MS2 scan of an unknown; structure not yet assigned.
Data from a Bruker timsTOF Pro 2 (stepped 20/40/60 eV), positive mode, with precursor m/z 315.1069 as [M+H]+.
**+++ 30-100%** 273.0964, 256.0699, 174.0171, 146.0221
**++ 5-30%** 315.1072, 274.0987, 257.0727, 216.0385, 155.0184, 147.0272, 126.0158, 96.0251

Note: [M+H]+ assumed; M = 315.1069 - 1.0073 = 314.0996 Da.
Elemental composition C13H13F3N4O2 (+1.8 ppm, RDBE 8), picked from 54 formulas within 10 ppm.
Explained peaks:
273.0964 C11H12F3N4O+, loss of ketene (C2H2O)
256.0699 C11H9F3N3O+, loss of C2H5NO
216.0385 C8H5F3N3O+, loss of C5H9NO
146.0221 C6H3F3N+, loss of C7H11N3O2
Portions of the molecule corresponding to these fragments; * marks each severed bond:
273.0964 *NC(C)(C)c1noc(-c2ccc(C(F)(F)F)nc2)n1
256.0699 *C(C)(C)c1noc(-c2ccc(C(F)(F)F)nc2)n1
216.0385 *c1noc(-c2ccc(C(F)(F)F)nc2)n1
146.0221 *c1ccc(C(F)(F)F)nc1
Annotated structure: N-(2-{5-[6-(trifluoromethyl)pyridin-3-yl]-1,2,4-oxadiazol-3-yl}propan-2-yl)acetamide (C13H13F3N4O2), CC(=O)NC(C)(C)c1noc(-c2ccc(C(F)(F)F)nc2)n1
